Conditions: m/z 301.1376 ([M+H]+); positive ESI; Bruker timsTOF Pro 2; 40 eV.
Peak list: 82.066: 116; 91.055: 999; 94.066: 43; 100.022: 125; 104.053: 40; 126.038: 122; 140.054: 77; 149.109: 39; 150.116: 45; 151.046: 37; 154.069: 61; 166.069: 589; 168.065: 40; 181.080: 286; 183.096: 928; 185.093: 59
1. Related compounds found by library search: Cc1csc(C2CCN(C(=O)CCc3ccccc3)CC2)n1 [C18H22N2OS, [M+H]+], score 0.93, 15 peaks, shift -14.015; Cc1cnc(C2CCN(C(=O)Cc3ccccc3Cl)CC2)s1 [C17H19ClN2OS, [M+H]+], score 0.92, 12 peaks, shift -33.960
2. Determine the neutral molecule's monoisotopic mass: 300.1296
3. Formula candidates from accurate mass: C17H20N2OS (+2.3 ppm), C12H15F3N6 (-2.4 ppm), C16H25ClOS (-3.8 ppm); 38 CHNOPSFCl formulas within 10 ppm
4. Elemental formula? C17H20N2OS
5. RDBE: 9
6. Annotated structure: Cc1csc(C2CCN(C(=O)Cc3ccccc3)CC2)n1
